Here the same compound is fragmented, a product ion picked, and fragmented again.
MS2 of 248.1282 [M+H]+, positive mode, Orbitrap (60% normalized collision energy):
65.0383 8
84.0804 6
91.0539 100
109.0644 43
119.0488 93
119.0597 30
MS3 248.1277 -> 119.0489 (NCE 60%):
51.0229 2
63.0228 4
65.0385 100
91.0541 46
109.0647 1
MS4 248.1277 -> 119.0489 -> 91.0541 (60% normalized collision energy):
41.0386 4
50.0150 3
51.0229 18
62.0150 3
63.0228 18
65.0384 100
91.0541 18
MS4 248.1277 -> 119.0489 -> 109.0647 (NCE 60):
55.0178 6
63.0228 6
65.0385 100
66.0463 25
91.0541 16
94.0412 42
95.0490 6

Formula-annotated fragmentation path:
C14H18NO3+ -(C6H11NO2)-> C8H7O+ -(CO)-> C7H7+
formula: C14H17NO3
smiles: C1CCCC(C(=O)O)N1C(=O)c1ccc(C)cc1
name: 1-(4-METHYLBENZOYL)PIPERIDINE-2-CARBOXYLIC ACID
